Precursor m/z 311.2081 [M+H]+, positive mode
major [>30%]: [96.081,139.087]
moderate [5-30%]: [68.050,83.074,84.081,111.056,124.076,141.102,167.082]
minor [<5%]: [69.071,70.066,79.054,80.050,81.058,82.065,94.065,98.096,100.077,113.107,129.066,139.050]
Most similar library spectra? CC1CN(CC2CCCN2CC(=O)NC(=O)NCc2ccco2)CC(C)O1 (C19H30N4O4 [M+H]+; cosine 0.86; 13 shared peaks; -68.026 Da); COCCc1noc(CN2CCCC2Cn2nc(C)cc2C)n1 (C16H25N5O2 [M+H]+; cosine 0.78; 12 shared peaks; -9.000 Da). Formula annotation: C15H26N4O3. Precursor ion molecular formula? C15H27N4O3+. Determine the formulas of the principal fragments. 167.082 C8H11N2O2+; 141.102 C7H13N2O+; 139.087 C7H11N2O+; 124.076 C7H10NO+; 111.056 C5H7N2O+; 96.081 C6H10N+; 84.081 C5H10N+; 68.050 C4H6N+. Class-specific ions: 84.081 = tetrahydropyridinium (piperidine type). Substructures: amide; imide; tertiary amine; urea; piperidine; pyrrolidine. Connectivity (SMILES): CCNC(=O)NC(=O)CN1CCCCC1C(=O)N1CCCC1. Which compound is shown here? 3-ethyl-1-{2-[2-(pyrrolidine-1-carbonyl)piperidin-1-yl]acetyl}urea. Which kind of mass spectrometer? Bruker timsTOF Pro 2. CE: 60 eV. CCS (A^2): 175.1.
